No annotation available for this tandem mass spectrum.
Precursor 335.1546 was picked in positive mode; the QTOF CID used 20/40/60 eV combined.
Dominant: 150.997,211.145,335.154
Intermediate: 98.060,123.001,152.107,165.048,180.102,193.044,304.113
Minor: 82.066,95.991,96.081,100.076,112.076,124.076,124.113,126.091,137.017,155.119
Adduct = [M+H]+
Neutral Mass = 334.1463
Formula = C16H22N4O2S
Smiles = CNC(=O)C1CCN(CCCc2nc(-c3cccs3)no2)CC1
